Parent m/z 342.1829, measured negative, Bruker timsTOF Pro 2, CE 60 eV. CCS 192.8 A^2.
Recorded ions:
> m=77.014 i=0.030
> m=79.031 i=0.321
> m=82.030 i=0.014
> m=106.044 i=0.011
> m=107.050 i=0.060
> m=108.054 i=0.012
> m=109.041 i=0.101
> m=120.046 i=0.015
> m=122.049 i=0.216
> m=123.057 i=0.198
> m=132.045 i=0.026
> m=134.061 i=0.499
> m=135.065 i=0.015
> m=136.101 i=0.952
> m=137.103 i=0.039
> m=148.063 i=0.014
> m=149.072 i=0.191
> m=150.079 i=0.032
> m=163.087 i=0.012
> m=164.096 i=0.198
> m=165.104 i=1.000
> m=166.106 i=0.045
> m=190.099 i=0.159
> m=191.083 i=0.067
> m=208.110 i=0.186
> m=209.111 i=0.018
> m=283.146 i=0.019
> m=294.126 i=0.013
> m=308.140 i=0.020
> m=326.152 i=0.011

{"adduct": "[M-H]-", "formula": "C19H25N3O3", "smiles": "COc1cc(CNC(=O)c2c(C)nc(C(C)(C)C)[nH]c2=O)ccc1C"}
